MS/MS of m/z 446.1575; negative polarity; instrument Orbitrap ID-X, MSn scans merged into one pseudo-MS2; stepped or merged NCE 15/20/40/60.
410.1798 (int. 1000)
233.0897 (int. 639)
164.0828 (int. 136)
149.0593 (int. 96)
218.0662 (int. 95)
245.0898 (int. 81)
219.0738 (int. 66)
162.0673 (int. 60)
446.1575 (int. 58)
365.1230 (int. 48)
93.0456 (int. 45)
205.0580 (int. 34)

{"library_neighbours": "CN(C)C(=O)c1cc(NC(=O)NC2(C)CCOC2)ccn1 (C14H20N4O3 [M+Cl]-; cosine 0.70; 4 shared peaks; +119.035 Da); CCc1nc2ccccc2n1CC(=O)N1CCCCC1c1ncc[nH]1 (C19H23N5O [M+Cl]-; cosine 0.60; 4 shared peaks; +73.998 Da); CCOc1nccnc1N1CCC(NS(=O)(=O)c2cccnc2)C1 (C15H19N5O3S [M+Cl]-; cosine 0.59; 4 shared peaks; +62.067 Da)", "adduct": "[M+Cl]-", "formula": "C22H23F2N5O", "neutral_losses": "ClH (hydrogen chloride) to 410.1798", "groups": "amide, benzene ring, pyridine, piperidine, imidazole, aryl fluoride", "smiles": "N(C)(C)C(=O)c1cccnc1N1CCC(c2ncc(-c3ccc(F)c(F)c3)[nH]2)CC1"}
